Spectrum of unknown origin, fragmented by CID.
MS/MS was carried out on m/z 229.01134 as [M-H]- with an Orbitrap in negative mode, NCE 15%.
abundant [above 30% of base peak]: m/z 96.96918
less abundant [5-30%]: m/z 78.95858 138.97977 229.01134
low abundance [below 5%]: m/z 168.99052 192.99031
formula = C5H11O8P
smiles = O=CC(O)C(O)C(O)COP(=O)(O)O
name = ribose-5-phosphate
main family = Enterobacteriaceae
